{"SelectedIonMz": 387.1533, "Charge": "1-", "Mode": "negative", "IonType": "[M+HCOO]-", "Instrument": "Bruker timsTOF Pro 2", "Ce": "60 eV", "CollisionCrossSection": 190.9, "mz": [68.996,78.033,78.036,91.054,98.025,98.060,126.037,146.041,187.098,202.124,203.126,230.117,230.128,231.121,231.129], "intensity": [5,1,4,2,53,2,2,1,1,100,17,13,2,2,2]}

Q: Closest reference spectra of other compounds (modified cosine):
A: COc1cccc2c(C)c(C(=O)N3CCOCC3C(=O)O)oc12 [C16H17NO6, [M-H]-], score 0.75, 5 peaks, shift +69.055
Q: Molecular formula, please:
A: C17H21F3N2O2
Q: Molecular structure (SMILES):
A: CC(CCc1ccccc1)NC(=O)C1CC(=O)N(CC(F)(F)F)C1
